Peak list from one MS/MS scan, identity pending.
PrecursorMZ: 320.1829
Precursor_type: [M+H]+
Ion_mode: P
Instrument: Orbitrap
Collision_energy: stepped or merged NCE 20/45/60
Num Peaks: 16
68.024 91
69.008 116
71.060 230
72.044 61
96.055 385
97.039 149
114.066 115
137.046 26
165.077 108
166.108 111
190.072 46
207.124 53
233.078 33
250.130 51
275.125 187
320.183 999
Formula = C14H21N7O2
Smiles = CCCOc1ccc(Oc2nc(NCC)nc(N(C)C)n2)nn1
